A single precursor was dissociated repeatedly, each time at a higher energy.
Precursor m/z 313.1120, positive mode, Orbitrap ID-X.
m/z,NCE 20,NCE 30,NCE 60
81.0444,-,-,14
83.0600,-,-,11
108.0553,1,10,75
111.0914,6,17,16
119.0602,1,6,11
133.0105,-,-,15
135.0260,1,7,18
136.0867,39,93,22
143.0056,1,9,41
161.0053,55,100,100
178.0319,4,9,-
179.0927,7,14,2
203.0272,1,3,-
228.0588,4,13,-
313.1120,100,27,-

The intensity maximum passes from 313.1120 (C16H17N4OS+) at low energy to 161.0053 (C9H5OS+) at high energy.
Question: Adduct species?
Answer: [M+H]+
Question: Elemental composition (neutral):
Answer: C16H16N4OS
Question: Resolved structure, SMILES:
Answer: CCn1ncc(C=NNC(=O)c2csc3ccccc23)c1C
